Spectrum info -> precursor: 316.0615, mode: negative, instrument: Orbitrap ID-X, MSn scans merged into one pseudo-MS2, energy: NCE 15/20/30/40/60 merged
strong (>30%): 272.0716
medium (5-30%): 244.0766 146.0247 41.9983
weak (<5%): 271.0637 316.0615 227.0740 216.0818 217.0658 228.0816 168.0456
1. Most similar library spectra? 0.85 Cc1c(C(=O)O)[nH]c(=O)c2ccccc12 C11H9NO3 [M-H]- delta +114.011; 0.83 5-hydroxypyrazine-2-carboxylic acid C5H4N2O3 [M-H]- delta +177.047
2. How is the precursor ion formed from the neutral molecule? [M-H]-
3. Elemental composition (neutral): C19H11NO4
4. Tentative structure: O=C(O)c1cc2ccccc2cc1N1C(=O)c2ccccc2C1=O
